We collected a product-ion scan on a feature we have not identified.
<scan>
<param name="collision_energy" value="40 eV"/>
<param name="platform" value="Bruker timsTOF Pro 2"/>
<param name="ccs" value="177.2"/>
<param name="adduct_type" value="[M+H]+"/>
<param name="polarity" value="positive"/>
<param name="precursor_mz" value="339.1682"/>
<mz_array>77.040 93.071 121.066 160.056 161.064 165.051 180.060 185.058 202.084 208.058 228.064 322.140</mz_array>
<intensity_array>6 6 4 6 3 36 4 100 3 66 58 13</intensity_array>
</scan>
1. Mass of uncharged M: 338.1606
2. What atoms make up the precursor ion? C18H22F3N2O+
3. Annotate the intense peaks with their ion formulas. 322.140 C18H19F3NO+; 228.064 C11H9F3NO+; 208.058 C11H8F2NO+; 185.058 C10H8F3+; 165.051 C10H7F2+
4. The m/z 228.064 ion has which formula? C11H9F3NO+
5. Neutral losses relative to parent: H3N (ammonia) to 322.140
6. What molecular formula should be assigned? C18H21F3N2O
7. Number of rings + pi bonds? 8
8. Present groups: amide; primary amine; benzene ring; trifluoromethyl
9. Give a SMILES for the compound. C1CN(C(=O)C2CC3CC(N)C3C2)Cc2cccc(C(F)(F)F)c21
10. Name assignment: rac-(1R,5R,6S)-3-[5-(trifluoromethyl)-1,2,3,4-tetrahydroisoquinoline-2-carbonyl]bicyclo[3.2.0]heptan-6-amine
